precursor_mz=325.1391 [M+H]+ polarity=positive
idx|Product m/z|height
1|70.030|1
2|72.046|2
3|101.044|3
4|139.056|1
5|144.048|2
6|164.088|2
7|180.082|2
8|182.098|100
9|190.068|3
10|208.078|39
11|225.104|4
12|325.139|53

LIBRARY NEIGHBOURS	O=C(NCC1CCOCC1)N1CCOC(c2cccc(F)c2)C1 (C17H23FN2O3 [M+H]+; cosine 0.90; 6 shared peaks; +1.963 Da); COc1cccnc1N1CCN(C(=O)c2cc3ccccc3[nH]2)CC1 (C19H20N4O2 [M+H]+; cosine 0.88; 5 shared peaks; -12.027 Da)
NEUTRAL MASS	324.1308
CANDIDATE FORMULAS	C10H20F4N2O5 (+3.1 ppm), C16H21FN2O2S (+3.2 ppm), C16H24N2OS2 (-3.6 ppm), C13H19F3N2O4 (+6.6 ppm); 50 CHNOPSFCl formulas within 10 ppm
FORMULA	C16H21FN2O2S
FRAGMENTS	225.104 C11H14FN2O2+, 208.078 C11H11FNO2+, 182.098 C10H13FNO+
SMILES	O=C(NC1CCSCC1)N1CCOC(c2cccc(F)c2)C1
INSTRUMENT	Bruker timsTOF Pro 2
COLLISION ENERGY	20 eV
CCS	179.1
